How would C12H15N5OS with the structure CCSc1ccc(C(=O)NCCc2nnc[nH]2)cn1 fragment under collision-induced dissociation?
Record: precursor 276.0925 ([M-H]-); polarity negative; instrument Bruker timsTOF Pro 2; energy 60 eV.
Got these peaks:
mass/charge;intensity;label
82.0417;100;C3H4N3-
108.9991;13;C5H3NS-
81.9753;6;
119.0241;6;C6H3N2O-
94.0404;4;C4H4N3-
135.0009;4;C6H3N2S-
110.0092;3;
165.0143;3;C7H5N2OS-
